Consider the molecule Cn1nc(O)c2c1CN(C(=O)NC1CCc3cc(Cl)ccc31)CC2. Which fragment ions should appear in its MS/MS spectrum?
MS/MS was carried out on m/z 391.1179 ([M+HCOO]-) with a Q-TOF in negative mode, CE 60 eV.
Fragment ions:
108.0338 (51), 109.0409 (100, C5H5N2O-), 110.0491 (33), 123.0566 (15, C6H7N2O-), 124.0636 (45), 137.0589 (84), 149.0147 (14), 152.0811 (19, C7H10N3O-)
